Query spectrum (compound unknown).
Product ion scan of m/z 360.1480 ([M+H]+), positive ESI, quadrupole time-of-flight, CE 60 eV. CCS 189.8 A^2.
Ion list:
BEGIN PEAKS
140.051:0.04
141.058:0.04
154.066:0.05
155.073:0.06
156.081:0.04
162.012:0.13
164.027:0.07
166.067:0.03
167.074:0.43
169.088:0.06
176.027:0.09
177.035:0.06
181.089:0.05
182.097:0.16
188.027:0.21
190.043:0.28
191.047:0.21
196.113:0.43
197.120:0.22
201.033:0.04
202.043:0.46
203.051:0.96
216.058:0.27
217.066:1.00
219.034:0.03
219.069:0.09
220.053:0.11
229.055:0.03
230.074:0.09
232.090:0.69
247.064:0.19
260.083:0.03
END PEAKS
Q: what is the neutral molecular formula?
C19H22ClN3O2
Enter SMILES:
CCC(CC)(NC(=O)c1cc(C2CC2)nc2ccc(Cl)cc12)C(N)=O
